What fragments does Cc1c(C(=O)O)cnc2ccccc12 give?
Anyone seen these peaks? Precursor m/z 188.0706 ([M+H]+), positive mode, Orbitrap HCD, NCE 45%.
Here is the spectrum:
mz,intensity,formula
115.054,89,
142.065,100,C10H8N+
143.073,4,C10H9N+
144.080,15,C10H10N+
160.075,19,C10H10NO+
170.060,78,C11H8NO+
188.071,31,C11H10NO2+
